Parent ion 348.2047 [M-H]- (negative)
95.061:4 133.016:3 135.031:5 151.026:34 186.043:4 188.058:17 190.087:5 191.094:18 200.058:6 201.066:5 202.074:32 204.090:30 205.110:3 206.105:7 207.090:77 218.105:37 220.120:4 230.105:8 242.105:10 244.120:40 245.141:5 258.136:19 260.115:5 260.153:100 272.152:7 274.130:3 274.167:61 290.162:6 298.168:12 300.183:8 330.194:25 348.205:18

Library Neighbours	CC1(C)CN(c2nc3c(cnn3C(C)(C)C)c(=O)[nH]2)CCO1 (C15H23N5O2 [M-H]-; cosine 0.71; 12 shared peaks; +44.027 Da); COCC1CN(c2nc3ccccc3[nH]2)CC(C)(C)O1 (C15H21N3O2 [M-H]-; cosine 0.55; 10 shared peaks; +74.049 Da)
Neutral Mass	349.2114
Formula	C17H27N5O3
Smiles	COCC1CN(c2nc3c(cnn3C(C)(C)C)c(=O)[nH]2)CC(C)(C)O1
Instrument	Bruker timsTOF Pro 2
Collision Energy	40 eV
Ccs	191.5
